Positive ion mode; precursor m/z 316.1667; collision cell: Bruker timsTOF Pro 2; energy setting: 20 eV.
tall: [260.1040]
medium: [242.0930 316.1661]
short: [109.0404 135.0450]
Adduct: [M+H]+
Formula: C17H21N3O3
Fragments: 260.1040 C13H14N3O3+, 242.0930 C13H12N3O2+, 135.0450 C8H7O2+
Groups: carboxylic acid, amide, benzene ring, pyrazole
Smiles: Cc1nn(C(C)(C)C)cc1C(=O)NCc1ccc(C(=O)O)cc1
